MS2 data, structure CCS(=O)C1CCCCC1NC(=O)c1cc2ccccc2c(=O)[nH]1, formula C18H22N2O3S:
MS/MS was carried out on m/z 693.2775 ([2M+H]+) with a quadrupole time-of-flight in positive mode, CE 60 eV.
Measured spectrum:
172.0394 | 100 (C10H6NO2+); 144.0465 | 14 (C6H10NOS+); 81.0693 | 9 (C6H9+)
98.0985 | 8
CCS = 258.2
